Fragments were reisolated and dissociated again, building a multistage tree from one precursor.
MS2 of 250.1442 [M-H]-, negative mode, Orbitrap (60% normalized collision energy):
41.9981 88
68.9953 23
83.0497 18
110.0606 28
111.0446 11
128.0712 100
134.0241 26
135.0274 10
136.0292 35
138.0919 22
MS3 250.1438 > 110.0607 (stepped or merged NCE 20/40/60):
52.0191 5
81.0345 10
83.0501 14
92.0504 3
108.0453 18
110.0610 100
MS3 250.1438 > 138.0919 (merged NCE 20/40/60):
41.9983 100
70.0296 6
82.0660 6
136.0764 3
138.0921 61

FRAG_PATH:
C14H20NO3- -(C8H12O2)-> C6H8NO-
C14H20NO3- -(C6H8O2)-> C8H12NO-
formula	C14H21NO3
smiles	C1CCC(NC(=O)C2CC23CCCC3)(C(=O)O)C1
